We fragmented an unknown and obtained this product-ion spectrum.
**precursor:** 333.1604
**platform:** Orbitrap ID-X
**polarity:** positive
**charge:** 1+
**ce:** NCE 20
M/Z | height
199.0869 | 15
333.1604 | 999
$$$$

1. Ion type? [M+H]+
2. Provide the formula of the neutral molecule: C21H20N2O2
3. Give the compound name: ROCK inhibitor-2
4. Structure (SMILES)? COc1cccc(C(C)NC(=O)c2ccc(-c3ccncc3)cc2)c1
